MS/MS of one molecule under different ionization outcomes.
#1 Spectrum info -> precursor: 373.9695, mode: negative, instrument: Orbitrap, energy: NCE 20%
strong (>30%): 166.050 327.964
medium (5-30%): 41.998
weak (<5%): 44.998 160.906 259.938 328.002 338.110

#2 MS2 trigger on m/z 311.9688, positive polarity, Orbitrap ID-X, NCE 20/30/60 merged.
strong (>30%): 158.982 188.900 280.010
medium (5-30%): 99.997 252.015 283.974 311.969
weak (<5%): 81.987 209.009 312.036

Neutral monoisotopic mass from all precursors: 328.9713 from 373.9695 as [M+HCOO]-; 328.9721 from 311.9688 as [M+H-H2O]+.
State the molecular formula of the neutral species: C12H12BrNO3S. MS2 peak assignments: from the [M+HCOO]- precursor, 327.964 C12H11BrNO3S-; 259.938 C8H7BrNO2S-; 166.050 C8H8NO3-; 160.906 C4H2BrS-; 41.998 CNO-. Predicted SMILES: CC(O)(CNC(=O)c1cc(Br)cs1)c1ccco1.
